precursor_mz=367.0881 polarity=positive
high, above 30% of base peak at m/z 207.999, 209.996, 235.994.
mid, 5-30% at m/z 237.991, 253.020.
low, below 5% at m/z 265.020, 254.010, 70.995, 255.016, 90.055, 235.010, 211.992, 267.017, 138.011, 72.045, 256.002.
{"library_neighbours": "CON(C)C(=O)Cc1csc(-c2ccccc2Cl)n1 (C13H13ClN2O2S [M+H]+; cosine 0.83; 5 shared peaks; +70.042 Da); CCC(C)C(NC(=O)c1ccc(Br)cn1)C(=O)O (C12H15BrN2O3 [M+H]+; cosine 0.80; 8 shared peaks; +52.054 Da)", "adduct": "[M+H]+", "formula": "C17H19ClN2O3S", "precursor_ion": "C17H20ClN2O3S+", "smiles": "CC(C)OC(=O)CCNC(=O)Cc1csc(-c2ccc(Cl)cc2)n1", "instrument": "Bruker timsTOF Pro 2", "collision_energy": "40 eV", "ccs": "193.4"}
